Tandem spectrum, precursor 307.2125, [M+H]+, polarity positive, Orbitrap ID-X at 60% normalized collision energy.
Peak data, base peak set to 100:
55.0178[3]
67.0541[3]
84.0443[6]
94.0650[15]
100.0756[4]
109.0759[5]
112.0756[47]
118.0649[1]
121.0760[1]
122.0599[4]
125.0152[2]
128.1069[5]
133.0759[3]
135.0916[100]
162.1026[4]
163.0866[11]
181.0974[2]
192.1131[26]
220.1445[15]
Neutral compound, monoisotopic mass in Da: 306.2056. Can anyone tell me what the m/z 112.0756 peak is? C6H10NO+. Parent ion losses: C4H9NO (morpholine) to 220.1445. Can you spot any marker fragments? 100.0756 = methylene-morpholinium. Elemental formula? C16H26N4O2. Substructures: amide, tertiary amine, morpholine, imidazole. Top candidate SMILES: Cc1nc2c([nH]1)CC(C(=O)NCCCN1CCOCC1)CC2.
